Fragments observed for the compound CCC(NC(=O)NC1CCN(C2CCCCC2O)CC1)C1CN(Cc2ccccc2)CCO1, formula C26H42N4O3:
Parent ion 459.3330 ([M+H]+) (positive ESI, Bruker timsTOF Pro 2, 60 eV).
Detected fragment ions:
high [>30%]: [91.0546, 207.1497]
mid [5-30%]: [81.0708, 84.0817, 127.0871, 139.0871, 182.1545, 225.1605]
